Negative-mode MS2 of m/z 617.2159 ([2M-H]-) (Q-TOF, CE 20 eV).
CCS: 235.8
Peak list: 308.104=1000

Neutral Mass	309.1113
Formula	C17H15N3O3
Fragments	308.104 C17H14N3O3-
